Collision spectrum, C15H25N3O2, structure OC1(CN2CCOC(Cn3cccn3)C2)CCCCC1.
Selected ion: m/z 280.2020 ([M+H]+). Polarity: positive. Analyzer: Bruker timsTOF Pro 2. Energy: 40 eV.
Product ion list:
262.1915|38
194.1546|20
168.1136|37
125.0714|37
112.0761|19
107.0608|100
100.0764|19
95.0859|53
